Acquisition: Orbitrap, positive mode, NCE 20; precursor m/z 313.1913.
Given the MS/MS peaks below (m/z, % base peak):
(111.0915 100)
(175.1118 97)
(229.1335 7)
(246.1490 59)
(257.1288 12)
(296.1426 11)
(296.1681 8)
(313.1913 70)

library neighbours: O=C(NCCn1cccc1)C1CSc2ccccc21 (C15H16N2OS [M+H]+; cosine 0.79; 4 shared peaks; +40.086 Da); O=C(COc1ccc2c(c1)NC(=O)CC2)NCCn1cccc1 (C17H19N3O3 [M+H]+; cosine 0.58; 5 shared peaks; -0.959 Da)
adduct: [M+H]+
candidate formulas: C19H24N2O2 (+0.8 ppm), C12H24N8S (-1.4 ppm), C17H29O3P (-4.5 ppm); 13 CHNOPSFCl formulas within 5 ppm
formula: C19H24N2O2
fragments: 257.1288 C15H17N2O2+, 246.1490 C15H20NO2+, 229.1335 C14H17N2O+, 175.1118 C12H15O+, 111.0915 C6H11N2+
groups: amide; benzene ring
smiles: CC1(C)CCc2cc(CC(=O)NCCn3cccc3)ccc2O1
